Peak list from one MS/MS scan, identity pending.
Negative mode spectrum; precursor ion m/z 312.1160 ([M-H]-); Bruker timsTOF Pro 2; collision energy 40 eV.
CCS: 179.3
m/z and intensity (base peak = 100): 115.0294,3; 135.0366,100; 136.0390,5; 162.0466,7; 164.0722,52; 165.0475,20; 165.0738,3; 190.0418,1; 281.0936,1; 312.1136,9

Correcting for [M-H]-, the parent compound comes out at 312.1160 + 1.0073 = 313.1233 Da.
Elemental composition C17H16FN3O2 (+2.0 ppm, RDBE 11), picked from 35 formulas within 10 ppm.
Peak-by-peak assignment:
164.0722 C9H10NO2-, loss of C8H5FN2
162.0466 C8H5FN3-, loss of C9H10O2
135.0366 C7H4FN2-, loss of C10H11NO2
115.0294 C7H3N2-, loss of C10H12FNO2
These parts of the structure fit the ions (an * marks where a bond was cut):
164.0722 *NC(=O)c1cccc(COC)c1
162.0466 *NCc1nc2cc(F)ccc2[nH]1
135.0366 *c1nc2cc(F)ccc2[nH]1
115.0294 *c1ccc2[nH]c(*)nc2c1
Identification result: N-[(5-fluoro-1H-1,3-benzodiazol-2-yl)methyl]-3-(methoxymethyl)benzamide (C17H16FN3O2) with SMILES COCc1cccc(C(=O)NCc2nc3cc(F)ccc3[nH]2)c1.
